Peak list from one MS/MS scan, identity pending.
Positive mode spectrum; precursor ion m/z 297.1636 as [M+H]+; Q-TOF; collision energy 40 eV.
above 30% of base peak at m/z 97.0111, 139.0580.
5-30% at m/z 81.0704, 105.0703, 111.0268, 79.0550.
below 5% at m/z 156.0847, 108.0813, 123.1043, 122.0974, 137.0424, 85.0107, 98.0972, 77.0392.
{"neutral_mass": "296.1558", "precursor_ion": "C15H25N2O2S+", "fragments": "139.0580 C8H11S+, 111.0268 C6H7S+, 97.0111 C5H5S+, 81.0704 C6H9+, 79.0550 C6H7+", "formula": "C15H24N2O2S", "rdbe": "5", "groups": "alcohol, urea, thiophene", "smiles": "CC(CNC(=O)NC1CCC(O)CC1)Cc1cccs1", "name": "1-(4-hydroxycyclohexyl)-3-[2-methyl-3-(thiophen-2-yl)propyl]urea"}
